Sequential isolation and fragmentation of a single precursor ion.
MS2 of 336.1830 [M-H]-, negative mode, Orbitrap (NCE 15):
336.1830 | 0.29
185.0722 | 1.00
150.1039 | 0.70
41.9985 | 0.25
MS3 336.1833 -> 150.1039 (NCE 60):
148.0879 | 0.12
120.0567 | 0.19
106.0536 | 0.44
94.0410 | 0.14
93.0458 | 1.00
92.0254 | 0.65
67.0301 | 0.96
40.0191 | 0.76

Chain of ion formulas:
C19H22N5O- -(C11H10N2O)-> C8H12N3-
Q: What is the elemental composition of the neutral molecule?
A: C19H23N5O
Q: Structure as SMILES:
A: O=C(NCCc1c[nH]c2ccccc12)N1CCCCC1c1ncc[nH]1
